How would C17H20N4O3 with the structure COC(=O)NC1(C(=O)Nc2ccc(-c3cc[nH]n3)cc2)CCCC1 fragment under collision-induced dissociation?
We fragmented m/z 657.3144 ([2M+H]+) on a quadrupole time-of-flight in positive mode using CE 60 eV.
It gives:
LARGE, over 30%: 160.087, 142.086. MEDIUM, 5 to 30%: 133.067, 107.059, 98.095. SMALL, up to 5%: 158.070, 144.104 [C7H14NO2+], 110.063 [C6H8NO+], 110.058, 105.070, 76.039 [C2H6NO2+].
Ion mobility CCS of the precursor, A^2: 258.4
